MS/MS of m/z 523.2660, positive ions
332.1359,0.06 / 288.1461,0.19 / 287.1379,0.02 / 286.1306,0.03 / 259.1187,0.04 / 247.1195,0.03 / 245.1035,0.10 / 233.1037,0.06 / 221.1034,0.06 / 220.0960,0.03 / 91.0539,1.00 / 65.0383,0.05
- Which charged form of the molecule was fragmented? [M+H]+
- State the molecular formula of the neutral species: C27H34N6O5
- For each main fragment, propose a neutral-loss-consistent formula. 288.1461 C14H18N5O2+, 245.1035 C12H13N4O2+, 91.0539 C7H7+
- RDBE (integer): 14
- SMILES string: n1c(N2CCN(C(=O)OCc3ccccc3)C(C(=O)NC(C)(C)C)C2)nc(N)c2cc(OC)c(OC)cc12
- MS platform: Orbitrap ID-X
- Energy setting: 60% (normalized)
